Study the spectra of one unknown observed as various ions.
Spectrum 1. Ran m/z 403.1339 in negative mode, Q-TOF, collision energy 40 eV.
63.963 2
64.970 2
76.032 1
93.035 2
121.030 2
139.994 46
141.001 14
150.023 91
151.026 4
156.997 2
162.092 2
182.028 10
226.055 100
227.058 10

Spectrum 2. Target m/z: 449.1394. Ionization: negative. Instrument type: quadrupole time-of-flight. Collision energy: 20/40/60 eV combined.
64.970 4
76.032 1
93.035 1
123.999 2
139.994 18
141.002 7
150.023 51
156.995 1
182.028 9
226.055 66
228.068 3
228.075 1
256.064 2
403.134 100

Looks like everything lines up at 404.1412 from 403.1339 as [M-H]-, 404.1412 from 449.1394 as [M+HCOO]- neutral.
Question: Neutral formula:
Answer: C20H24N2O5S
Question: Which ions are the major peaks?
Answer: from the [M+HCOO]- precursor, 403.134 C20H23N2O5S-, 226.055 C10H12NO3S-, 182.028 C8H8NO2S-, 150.023 C4H8NO3S-, 139.994 C6H4O2S-
Question: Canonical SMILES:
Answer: COc1ccc(S(=O)(=O)N2CCOCC2)cc1C(=O)Nc1cc(C)cc(C)c1
Question: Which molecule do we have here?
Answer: N-(3,5-dimethylphenyl)-2-methoxy-5-(morpholine-4-sulfonyl)benzamide
